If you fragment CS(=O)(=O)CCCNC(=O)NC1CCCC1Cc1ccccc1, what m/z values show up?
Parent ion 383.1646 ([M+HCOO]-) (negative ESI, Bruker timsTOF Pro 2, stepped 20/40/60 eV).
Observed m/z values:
# high [30-100%]
78.9858 [CH3O2S-] / 383.1652 / 337.1588 [C17H25N2O3S-]
# mid [5-30%]
63.9617 [O2S-]
CCS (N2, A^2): 193.9
